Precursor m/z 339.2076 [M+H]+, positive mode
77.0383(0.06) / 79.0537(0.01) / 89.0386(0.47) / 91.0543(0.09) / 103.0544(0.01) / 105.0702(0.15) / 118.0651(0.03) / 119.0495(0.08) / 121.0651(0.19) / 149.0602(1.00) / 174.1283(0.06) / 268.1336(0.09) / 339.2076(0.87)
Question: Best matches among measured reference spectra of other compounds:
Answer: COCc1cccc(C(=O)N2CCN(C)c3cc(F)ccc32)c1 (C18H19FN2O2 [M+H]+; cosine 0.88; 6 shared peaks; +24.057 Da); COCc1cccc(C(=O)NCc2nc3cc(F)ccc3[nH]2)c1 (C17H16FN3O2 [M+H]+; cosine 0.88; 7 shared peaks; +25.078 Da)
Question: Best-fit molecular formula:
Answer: C21H26N2O2
Question: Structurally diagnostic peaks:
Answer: 91.0543 = benzyl/tropylium; 77.0383 = phenyl
Question: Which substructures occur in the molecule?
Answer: amide, methoxy, tertiary amine, benzene ring, pyrrolidine
Question: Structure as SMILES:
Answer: COCc1cccc(C(=O)NCc2ccccc2CN2CCCC2)c1
Question: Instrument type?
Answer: Bruker timsTOF Pro 2
Question: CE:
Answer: stepped 20/40/60 eV
Question: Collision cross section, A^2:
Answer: 185.9
